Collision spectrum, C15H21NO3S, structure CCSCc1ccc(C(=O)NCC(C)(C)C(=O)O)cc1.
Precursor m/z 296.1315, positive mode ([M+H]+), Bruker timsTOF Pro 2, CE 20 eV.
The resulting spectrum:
intense [over 30%] at m/z 179.053 [C10H11OS+], 278.121 [C15H20NO2S+].
moderate [5 to 30%] at m/z 250.126 [C14H20NOS+], 181.050.
faint [up to 5%] at m/z 100.076 [C5H10NO+], 296.131 [C15H22NO3S+].
CCS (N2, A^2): 175.8
